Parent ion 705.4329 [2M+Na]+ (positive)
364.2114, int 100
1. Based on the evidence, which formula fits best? C19H27N5O
2. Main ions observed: 364.2114 C19H27N5NaO+
3. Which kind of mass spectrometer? Bruker timsTOF Pro 2
4. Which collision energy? 20 eV
5. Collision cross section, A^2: 256.6
